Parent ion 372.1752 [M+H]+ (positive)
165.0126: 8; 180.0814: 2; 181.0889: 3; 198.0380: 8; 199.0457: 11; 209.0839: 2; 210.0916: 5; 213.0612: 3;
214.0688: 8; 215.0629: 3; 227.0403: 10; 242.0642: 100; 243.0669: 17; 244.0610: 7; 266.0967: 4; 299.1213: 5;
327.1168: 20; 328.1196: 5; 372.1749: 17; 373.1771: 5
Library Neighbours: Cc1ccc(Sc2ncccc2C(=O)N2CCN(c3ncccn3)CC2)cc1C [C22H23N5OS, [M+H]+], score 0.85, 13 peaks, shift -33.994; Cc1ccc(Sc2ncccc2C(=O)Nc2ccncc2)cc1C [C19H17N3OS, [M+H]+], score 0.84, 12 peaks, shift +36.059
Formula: C20H25N3O2S
Fragments: 327.1168 C18H19N2O2S+; 242.0642 C14H12NOS+; 227.0403 C13H9NOS+; 214.0688 C13H12NS+; 199.0457 C12H9NS+
Smiles: CCNC(=O)CN(CC)C(=O)c1cccnc1Sc1ccc(C)c(C)c1
Instrument: Bruker timsTOF Pro 2
Collision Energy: stepped 20/40/60 eV
Ccs: 194.5
